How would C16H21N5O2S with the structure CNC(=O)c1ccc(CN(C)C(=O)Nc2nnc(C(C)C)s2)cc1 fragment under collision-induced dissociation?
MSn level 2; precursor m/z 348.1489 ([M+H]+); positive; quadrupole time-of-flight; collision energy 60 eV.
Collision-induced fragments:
120.0813 (999, C8H10N+), 90.0467 (71, C7H6+), 118.0419 (66), 91.0544 (64, C7H7+), 107.0492 (57, C7H7O+), 77.0385 (41, C6H5+), 148.0762 (38, C9H10NO+), 119.0733 (31, C8H9N+), 170.0384 (25, C6H8N3OS+)
